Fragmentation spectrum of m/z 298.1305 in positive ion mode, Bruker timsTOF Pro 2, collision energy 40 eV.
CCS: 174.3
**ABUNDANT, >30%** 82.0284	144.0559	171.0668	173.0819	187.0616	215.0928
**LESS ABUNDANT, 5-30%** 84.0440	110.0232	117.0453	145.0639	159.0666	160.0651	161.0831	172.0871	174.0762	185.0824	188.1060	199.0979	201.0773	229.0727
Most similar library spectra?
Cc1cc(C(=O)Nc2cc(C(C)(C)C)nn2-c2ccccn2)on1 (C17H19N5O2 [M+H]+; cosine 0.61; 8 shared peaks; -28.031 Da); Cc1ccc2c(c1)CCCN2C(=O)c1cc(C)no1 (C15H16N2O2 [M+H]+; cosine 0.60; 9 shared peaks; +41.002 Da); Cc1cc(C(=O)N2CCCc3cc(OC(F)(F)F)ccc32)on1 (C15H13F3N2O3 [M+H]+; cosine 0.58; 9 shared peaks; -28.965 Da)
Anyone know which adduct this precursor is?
[M+H]+
Anyone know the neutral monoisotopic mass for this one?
297.1226
Formula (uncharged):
C15H15N5O2
Annotate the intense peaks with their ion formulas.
187.0616 C9H7N4O+; 171.0668 C9H7N4+; 144.0559 C8H6N3+
Inferred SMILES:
CCn1cnnc1-c1cccc(NC(=O)c2cc(C)no2)c1
